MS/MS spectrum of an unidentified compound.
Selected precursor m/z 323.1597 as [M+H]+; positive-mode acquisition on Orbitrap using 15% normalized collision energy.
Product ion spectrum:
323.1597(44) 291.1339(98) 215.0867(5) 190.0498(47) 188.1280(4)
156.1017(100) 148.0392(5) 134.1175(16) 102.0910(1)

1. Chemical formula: C16H22N2O5
2. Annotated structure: C(COC)N(CCOC)C(=O)CCn1c(=O)oc2ccccc21
